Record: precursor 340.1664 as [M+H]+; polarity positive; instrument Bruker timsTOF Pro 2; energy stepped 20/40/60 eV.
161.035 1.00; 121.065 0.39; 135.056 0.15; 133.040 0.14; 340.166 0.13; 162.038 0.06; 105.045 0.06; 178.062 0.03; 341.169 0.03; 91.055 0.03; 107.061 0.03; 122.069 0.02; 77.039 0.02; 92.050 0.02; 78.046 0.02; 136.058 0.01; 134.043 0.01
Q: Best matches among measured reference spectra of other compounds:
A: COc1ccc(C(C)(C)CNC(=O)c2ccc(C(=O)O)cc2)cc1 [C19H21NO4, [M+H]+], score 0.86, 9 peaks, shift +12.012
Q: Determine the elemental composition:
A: C19H21N3O3
Q: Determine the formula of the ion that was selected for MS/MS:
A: C19H22N3O3+
Q: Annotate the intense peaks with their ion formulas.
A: 161.035 C8H5N2O2+, 135.056 C7H7N2O+, 121.065 C8H9O+
Q: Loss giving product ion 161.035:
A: C11H17NO
Q: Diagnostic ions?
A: 121.065 = methoxybenzyl; 91.055 = benzyl/tropylium
Q: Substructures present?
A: amide, methoxy, benzene ring, imidazole
Q: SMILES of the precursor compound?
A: COc1ccc(CCC(C)NC(=O)c2ccc3[nH]c(=O)[nH]c3c2)cc1
